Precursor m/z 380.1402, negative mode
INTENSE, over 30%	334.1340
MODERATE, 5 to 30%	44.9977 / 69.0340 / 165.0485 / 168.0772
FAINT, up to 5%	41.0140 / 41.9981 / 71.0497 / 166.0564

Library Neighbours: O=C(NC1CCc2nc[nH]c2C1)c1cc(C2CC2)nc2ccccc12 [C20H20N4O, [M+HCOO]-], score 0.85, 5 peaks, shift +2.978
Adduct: [M+HCOO]-
Neutral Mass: 335.1416
Formula: C15H21N5O2S
Precursor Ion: C16H22N5O4S-
Neutral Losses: CH2O2 (formic acid from the adduct) to 334.1340
Groups: amide; alcohol; piperidine; imidazole
Smiles: NC(=O)C1(O)CCN(c2nn3cc(C4CCCC4)nc3s2)CC1
Instrument: Orbitrap ID-X
Collision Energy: stepped or merged NCE 15/20/60
